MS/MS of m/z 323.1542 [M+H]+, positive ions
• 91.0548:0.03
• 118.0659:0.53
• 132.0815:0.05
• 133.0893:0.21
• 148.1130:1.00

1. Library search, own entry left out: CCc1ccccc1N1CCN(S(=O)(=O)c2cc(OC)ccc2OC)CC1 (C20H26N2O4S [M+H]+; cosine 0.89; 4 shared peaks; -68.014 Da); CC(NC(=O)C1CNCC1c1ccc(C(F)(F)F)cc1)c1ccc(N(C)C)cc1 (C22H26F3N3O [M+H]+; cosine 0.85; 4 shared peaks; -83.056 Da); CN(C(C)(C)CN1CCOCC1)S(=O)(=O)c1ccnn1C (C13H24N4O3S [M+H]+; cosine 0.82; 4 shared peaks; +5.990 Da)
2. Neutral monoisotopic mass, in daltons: 322.1463
3. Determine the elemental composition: C15H22N4O2S
4. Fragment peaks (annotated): 148.1130 C10H14N+, 133.0893 C9H11N+, 118.0659 C8H8N+
5. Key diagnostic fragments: 91.0548 = benzyl/tropylium
6. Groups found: aniline nitrogen; sulfonamide; benzene ring; imidazole
7. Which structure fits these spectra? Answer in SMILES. Cc1nc(S(=O)(=O)NC(C)c2ccccc2N(C)C)cn1C
8. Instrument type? Bruker timsTOF Pro 2
9. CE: 20/40/60 eV combined
10. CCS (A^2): 171.9
